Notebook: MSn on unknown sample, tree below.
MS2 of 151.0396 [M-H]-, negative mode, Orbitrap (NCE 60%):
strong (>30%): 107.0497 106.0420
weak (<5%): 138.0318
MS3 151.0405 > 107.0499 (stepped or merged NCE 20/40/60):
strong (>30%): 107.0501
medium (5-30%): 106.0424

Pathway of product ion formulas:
C8H7O3- -(CO2)-> C7H7O-
{"formula": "C8H8O3", "class": "Benzene and substituted derivatives / Benzoic acids and derivatives", "smiles": "c1(C(=O)O)cccc(C)c1O", "name": "3-Methylsalicylic acid"}
